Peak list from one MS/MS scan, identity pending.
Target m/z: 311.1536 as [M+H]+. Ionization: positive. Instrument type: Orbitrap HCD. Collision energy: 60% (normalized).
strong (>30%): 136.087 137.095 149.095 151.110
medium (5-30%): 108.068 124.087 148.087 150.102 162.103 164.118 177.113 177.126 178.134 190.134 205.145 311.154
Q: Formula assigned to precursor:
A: C14H23N4O2S+
Q: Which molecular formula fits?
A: C14H22N4O2S
Q: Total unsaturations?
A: 6
Q: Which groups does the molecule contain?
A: aniline nitrogen, sulfonamide, piperidine, pyrimidine
Q: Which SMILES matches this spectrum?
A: Cc1cc(N2CCCC(NS(=O)(=O)C3CC3)C2)nc(C)n1
